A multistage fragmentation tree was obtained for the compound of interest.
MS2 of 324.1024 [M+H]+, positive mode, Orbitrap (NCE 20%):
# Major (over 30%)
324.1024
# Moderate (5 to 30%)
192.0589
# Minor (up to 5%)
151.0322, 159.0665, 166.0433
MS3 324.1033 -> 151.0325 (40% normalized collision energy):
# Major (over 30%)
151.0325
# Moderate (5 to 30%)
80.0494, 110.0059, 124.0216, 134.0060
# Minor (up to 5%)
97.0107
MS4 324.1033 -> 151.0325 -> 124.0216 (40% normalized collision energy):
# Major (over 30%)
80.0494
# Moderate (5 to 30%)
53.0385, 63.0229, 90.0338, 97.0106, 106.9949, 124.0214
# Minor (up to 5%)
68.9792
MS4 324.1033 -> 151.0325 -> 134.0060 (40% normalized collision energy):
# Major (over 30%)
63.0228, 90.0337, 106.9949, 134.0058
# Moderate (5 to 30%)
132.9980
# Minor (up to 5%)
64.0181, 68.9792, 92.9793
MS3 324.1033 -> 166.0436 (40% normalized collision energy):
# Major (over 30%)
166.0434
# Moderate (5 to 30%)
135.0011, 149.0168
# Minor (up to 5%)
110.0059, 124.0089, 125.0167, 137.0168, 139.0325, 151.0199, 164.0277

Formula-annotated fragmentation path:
C15H14N7S+ -(C8H6N4)-> C7H8N3S+
Suggest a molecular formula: C15H13N7S. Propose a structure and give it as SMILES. CN(c1ncnc2ccsc12)C1CN(c2nccnc2C#N)C1.
